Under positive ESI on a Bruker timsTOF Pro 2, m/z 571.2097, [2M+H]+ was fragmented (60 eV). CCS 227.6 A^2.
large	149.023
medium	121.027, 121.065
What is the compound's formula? C16H15NO4. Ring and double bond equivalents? 10. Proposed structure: O=C(O)c1ccc(C(=O)N2CCCC2c2ccco2)cc1. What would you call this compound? 4-[2-(furan-2-yl)pyrrolidine-1-carbonyl]benzoic acid.
